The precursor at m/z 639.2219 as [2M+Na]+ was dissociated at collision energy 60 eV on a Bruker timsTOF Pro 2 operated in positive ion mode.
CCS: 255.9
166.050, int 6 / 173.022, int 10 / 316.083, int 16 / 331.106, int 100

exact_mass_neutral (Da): 308.1161
Assigned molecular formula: C18H16N2O3
What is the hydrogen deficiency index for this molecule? 12
Structure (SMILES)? COc1cccc(C(=O)Nc2cccc3cccnc23)c1OC
Title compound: 2,3-dimethoxy-N-(quinolin-8-yl)benzamide
